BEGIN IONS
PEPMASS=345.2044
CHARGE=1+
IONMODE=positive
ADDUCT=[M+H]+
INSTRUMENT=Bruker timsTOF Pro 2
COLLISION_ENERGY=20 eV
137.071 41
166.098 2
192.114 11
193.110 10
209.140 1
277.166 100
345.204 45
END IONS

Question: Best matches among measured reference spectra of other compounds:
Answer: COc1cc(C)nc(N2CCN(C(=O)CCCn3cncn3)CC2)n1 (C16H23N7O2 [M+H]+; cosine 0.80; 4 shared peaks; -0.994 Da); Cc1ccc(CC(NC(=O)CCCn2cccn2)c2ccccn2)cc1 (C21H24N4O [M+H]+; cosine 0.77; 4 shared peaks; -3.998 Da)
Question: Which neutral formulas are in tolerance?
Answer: C14H25FN6O3 (-0.3 ppm), C12H27F3N6S (+0.4 ppm), C17H24N6O2 (+3.0 ppm), C19H33ClOS (+8.9 ppm); 37 CHNOPSFCl formulas within 10 ppm
Question: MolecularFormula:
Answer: C17H24N6O2
Question: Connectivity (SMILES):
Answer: n1cccn1CCCC(=O)N1CCN(c2nc(C)cc(OC)n2)CC1
